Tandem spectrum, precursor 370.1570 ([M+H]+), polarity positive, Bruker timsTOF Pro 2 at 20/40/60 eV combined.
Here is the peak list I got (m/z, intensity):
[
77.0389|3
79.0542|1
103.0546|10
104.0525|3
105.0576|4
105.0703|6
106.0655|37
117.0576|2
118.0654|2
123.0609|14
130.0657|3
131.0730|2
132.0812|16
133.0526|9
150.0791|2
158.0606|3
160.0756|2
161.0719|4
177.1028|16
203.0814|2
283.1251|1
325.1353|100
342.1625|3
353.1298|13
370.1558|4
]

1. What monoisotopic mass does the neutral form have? 369.1489
2. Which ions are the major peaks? 353.1298 C20H18FN2O3+, 325.1353 C19H18FN2O2+, 177.1028 C10H13N2O+, 133.0526 C8H7NO+, 132.0812 C9H10N+, 123.0609 C8H8F+, 106.0655 C7H8N+, 103.0546 C8H7+
3. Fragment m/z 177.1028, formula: C10H13N2O+
4. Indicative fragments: 77.0389 = phenyl
5. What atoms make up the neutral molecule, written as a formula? C20H20FN3O3
6. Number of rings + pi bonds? 12
7. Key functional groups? amide, imide, aniline nitrogen, benzene ring, aryl fluoride
8. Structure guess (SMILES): NC(=O)Cc1ccc(NC2CC(=O)N(CCc3ccc(F)cc3)C2=O)cc1
